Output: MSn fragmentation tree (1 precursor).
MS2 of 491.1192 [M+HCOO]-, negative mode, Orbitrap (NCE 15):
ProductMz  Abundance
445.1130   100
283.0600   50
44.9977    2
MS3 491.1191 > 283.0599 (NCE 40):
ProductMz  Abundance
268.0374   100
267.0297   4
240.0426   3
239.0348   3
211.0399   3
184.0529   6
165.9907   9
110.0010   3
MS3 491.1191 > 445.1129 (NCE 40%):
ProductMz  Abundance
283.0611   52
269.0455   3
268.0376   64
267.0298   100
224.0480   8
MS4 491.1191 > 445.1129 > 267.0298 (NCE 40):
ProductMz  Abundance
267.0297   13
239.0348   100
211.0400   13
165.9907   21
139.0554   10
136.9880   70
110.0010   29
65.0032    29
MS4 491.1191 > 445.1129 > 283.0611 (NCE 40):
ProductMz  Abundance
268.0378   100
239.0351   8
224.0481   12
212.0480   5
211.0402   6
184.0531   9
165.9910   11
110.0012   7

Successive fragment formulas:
C23H23O12- -(C7H12O7)-> C16H11O5-
C23H23O12- -(CH2O2)-> C22H21O10- -(C7H14O5)-> C15H7O5-
C23H23O12- -(CH2O2)-> C22H21O10- -(C6H10O5)-> C16H11O5-
Which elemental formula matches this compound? C22H22O10
What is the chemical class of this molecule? Flavonoids
Inferred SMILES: COc1c(OC2OC(CO)C(O)C(O)C2O)cc2oc(-c3ccccc3)cc(=O)c2c1O
Assigned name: Oroxylin 7-O-glucoside
